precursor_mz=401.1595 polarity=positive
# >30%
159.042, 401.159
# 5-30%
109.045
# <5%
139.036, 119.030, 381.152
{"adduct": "[M+H]+", "neutral_mass": "400.1511", "candidate_formulas": "C9H22F5N8O2P (-0.3 ppm), C21H19F3N4O (+2.8 ppm), C21H27F3S2 (+4.0 ppm), C23H22F2O4 (+9.0 ppm), C20H27Cl2FN2O (+9.4 ppm); 135 CHNOPSFCl formulas within 10 ppm", "formula": "C21H19F3N4O", "smiles": "n1(Cc2cccc(C(F)(F)F)c2)c(=O)n2nc(CCCC)nc2c2ccccc21", "instrument": "Bruker timsTOF Pro 2", "collision_energy": "20/40/60 eV combined", "ccs": "195.4"}
